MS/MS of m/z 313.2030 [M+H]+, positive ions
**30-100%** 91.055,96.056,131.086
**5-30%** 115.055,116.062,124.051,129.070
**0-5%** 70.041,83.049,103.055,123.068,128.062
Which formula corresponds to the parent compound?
C18H24N4O
Tentative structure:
c1cccc2c1CC(N(CCC)C(=O)CCc1nnc[nH]1)CC2
Instrument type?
Bruker timsTOF Pro 2
Which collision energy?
60 eV
Collision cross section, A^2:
183.2
